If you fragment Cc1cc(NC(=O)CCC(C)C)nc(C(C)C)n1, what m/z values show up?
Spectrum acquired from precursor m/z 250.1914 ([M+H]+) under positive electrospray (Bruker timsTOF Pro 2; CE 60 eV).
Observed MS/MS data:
136.0879 (100), 109.0642 (16), 152.1192 (14), 83.0617 (8), 82.0535 (4), 119.0615 (3)
